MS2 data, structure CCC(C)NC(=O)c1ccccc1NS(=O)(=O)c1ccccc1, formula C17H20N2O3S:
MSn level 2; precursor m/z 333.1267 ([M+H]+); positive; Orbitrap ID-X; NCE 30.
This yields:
**Strong, over 30%** 74.0960 [C4H12N+],195.0675,196.0753,260.0376 [C13H10NO3S+]
**Medium, 5 to 30%** 72.0802 [C4H10N+],119.0599 [C7H7N2+],120.0439 [C7H6NO+],136.0626 [C7H8N2O+],163.0864 [C9H11N2O+],192.1252 [C11H16N2O+]
**Weak, up to 5%** 194.0596
